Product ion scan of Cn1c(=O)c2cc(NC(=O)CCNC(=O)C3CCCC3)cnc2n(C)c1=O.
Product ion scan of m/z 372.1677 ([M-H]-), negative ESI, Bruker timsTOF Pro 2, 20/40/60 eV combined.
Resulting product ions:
BIG PEAKS [over 30%] | 190.049 / 205.074 / 372.167
MID-SIZE PEAKS [5 to 30%] | 276.110
CCS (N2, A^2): 203.9
